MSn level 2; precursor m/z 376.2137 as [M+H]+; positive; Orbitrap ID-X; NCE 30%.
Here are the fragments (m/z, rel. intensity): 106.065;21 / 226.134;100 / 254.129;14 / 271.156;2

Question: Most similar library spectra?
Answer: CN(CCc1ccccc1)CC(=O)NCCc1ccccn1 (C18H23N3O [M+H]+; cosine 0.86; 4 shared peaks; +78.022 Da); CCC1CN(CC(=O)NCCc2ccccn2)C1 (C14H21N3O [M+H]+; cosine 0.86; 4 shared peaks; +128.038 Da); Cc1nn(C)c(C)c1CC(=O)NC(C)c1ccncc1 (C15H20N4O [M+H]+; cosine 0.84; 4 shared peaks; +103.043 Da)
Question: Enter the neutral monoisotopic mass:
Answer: 375.2059
Question: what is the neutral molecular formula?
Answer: C22H25N5O
Question: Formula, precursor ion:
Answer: C22H26N5O+
Question: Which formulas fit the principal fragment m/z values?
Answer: 254.129 C15H16N3O+, 226.134 C14H16N3+, 106.065 C7H8N+
Question: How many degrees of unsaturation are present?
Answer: 13
Question: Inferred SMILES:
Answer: Cc1cc(C)nc(NC(Cc2ccccc2)C(=O)NCCc2ccncc2)n1
